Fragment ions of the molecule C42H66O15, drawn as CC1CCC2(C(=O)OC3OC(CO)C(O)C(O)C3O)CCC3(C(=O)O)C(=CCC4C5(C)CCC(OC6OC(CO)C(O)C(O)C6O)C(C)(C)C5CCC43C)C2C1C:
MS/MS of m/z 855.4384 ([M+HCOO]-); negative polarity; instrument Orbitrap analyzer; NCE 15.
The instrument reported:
[59.0135,14%] [C2H3O2-] [71.0135,14%] [C3H3O2-] [89.0240,36%] [C3H5O3-] [101.0241,49%] [C4H5O3-] [113.0241,43%] [C5H5O3-] [119.0347,34%] [C4H7O4-] [143.0346,19%] [C6H7O4-] [161.0452,45%] [C6H9O5-] [179.0556,79%] [C6H11O6-] [603.3897,100%] [C35H55O8-] [809.4308,22%] [C42H65O15-]
